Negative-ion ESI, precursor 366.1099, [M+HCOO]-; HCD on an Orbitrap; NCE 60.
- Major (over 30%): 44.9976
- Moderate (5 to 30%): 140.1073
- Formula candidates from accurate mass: C13H18F3N3OS (-1.8 ppm), C16H17F2N3S (+1.8 ppm), C9H21ClFN3O6 (+4.4 ppm); 25 CHNOPSFCl formulas within 5 ppm
- Which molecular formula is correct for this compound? C13H18F3N3OS
- Annotation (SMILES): O=C(NC(C)(C)C)C1CCN(c2nc(C(F)(F)F)cs2)C1
